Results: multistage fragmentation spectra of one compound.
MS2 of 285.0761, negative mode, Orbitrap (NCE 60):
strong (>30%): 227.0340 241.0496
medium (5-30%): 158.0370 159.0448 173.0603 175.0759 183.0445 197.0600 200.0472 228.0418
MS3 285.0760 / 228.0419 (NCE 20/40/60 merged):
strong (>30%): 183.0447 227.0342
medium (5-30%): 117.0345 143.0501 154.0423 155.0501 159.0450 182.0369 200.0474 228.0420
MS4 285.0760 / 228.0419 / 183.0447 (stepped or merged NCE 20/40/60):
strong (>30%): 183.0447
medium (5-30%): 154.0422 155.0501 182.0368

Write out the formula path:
C16H13O5-, minus C3H5O gives C13H8O4-, minus CHO2 gives C12H7O2-
Question: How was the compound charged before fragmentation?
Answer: [M-H]-
Question: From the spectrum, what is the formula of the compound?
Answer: C16H14O5
Question: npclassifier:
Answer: Shikimates and Phenylpropanoids > Flavonoids > Neoflavonoids
Question: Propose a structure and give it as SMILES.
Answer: COc1ccc(C2CC(=O)Oc3cc(O)cc(O)c32)cc1
Question: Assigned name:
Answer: (4R)-5,7-dihydroxy-4-(4-methoxyphenyl)-3,4-dihydro-2H-1-benzopyran-2-one
Question: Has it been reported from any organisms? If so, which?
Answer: Persicaria perfoliata
